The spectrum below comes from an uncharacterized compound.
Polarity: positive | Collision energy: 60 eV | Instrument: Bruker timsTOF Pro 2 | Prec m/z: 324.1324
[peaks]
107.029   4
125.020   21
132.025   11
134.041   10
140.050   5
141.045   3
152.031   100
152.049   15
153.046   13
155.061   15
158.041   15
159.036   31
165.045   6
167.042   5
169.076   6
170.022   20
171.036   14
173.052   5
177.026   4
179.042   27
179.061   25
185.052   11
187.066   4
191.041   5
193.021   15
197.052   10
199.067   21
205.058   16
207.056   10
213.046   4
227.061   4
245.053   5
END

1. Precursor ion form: [M+H]+
2. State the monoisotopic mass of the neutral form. 323.1245
3. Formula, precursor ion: C16H17F3N3O+
4. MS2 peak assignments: 207.056 C13H7N2O+, 179.042 C9H5F2N2+, 170.022 C8H3F3N+, 152.049 C11H6N+, 132.025 C8H3FN+
5. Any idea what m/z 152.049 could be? C11H6N+
6. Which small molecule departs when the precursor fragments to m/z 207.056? C3H10F3N
7. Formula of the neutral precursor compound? C16H16F3N3O
8. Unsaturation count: 9
9. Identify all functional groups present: lactam; aniline nitrogen; nitrile; benzene ring; trifluoromethyl
10. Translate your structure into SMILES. N#Cc1cc(NCC2CC(=O)N(C3CC3)C2)ccc1C(F)(F)F
